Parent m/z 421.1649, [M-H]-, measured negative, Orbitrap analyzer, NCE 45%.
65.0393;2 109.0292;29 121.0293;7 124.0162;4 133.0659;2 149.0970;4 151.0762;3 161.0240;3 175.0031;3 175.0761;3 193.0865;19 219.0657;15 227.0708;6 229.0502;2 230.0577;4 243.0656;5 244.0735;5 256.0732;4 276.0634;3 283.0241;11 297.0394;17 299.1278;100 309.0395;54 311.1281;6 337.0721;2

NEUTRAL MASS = 422.1729
FORMULA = C25H26O6
FRAGMENTS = 309.0395 C17H9O6-, 299.1278 C18H19O4-, 109.0292 C6H5O2-
CLASS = Phenylpropanoids and polyketides > Flavonoids > Flavones
NP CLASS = Shikimates and Phenylpropanoids / Flavonoids
NAME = Mulberrin
SMILES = CC(C)=CCc1c(-c2ccc(O)cc2O)oc2c(CC=C(C)C)c(O)cc(O)c2c1=O
REPORTED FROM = Morus alba, Artocarpus heterophyllus, Morus mongolica, Morus indica, among others
